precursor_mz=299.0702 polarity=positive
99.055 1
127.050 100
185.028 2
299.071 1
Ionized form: [M+H]+. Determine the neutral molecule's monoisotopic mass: 298.0623. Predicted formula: C12H14N2O5S. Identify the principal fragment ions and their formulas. 127.050 C5H7N2O2+. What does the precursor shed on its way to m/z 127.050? C7H8O3S. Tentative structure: CS(=O)(=O)c1ccc(OCC(=O)N2CCNC2=O)cc1. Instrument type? Bruker timsTOF Pro 2. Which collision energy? 20 eV. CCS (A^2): 172.1.
